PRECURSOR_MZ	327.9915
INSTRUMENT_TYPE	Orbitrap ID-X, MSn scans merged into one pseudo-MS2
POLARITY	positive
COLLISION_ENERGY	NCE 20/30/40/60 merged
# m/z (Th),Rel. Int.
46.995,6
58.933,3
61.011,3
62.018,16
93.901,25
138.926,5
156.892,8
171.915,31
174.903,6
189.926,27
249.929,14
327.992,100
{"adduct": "[M+Na]+", "neutral_mass": "305.0025", "formula": "C10H8BrN7", "rdbe": "10", "name": "Taminadenant", "smiles": "Nc1nc(-n2cccn2)nc(-n2cccn2)c1Br"}
